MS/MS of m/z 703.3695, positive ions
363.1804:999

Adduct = [2M+Na]+
Formula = C19H24N4O2
Instrument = Bruker timsTOF Pro 2
Collision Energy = 40 eV
Ccs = 285.2
